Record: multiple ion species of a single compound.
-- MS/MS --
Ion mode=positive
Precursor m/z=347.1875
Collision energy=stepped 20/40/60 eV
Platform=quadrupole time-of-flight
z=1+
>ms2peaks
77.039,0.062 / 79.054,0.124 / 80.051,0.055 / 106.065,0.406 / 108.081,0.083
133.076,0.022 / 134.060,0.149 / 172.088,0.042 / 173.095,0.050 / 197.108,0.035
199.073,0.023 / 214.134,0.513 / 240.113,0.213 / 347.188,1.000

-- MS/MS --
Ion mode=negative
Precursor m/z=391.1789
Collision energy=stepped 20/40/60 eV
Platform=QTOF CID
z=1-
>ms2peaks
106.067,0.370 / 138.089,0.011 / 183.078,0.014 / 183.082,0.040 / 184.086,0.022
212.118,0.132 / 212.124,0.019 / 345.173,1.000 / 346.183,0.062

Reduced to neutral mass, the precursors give 346.1802 from 347.1875 as [M+H]+; 346.1807 from 391.1789 as [M+HCOO]-.
Molecular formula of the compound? C21H22N4O
Assign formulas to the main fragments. from the [M+HCOO]- precursor, 346.183 C21H22N4O-, 345.173 C21H21N4O-, 212.118 C13H14N3-, 106.067 C7H8N-
2D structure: O=C(Nc1cccc(-c2cn3c(n2)CCCC3)c1)c1cc[nH]c1C1CC1
